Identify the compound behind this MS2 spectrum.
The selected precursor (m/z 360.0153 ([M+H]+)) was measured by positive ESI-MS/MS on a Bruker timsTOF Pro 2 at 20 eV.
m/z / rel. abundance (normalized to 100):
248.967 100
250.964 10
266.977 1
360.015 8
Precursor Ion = C16H12BrFN3O+
Formula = C16H11BrFN3O
Smiles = O=C(Nc1ccccc1F)c1[nH]nc(-c2ccccc2)c1Br
